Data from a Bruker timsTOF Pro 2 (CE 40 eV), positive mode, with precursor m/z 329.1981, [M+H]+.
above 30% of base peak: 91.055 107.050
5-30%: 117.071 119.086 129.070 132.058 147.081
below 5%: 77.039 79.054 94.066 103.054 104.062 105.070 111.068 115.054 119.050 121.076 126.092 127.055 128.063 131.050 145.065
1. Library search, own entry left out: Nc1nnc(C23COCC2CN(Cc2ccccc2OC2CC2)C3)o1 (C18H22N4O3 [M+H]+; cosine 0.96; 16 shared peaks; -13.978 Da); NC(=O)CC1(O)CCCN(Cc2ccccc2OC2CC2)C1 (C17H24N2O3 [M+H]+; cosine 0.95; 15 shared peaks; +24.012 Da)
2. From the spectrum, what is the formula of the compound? C18H24N4O2
3. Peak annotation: 147.081 C10H11O+; 107.050 C7H7O+; 91.055 C7H7+
4. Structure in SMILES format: COC1CN(Cc2ccccc2OC2CC2)CC1c1cn(C)nn1
